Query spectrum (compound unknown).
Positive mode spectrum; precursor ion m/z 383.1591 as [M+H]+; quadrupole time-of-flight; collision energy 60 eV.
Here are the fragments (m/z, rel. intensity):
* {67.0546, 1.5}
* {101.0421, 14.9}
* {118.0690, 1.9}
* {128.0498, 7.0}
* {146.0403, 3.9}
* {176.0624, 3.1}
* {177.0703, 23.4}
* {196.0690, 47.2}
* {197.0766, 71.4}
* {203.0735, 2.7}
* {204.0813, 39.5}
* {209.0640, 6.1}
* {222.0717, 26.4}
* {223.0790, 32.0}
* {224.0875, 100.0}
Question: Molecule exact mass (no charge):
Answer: 382.1515
Question: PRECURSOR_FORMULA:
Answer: C22H24FN2OS+
Question: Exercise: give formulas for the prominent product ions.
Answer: 224.0875 C15H11FN+; 223.0790 C15H10FN+; 204.0813 C15H10N+
Question: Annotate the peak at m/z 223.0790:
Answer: C15H10FN+
Question: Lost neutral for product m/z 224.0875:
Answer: C7H13NOS
Question: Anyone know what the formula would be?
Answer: C22H23FN2OS
Question: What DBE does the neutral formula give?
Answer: 12
Question: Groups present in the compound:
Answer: amide, thioether, benzene ring, indole, aryl fluoride
Question: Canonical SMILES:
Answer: O=C(CCc1c(-c2ccccc2)[nH]c2ccc(F)cc12)NC1CCSCC1
